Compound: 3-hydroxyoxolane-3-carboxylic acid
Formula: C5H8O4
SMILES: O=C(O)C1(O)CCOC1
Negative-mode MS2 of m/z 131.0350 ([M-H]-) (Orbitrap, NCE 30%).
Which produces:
strong (>30%): 57.0341 [C3H5O-] 131.0343 [C5H7O4-] 85.0290 [C4H5O2-]
medium (5-30%): 41.0029 [C2HO-]
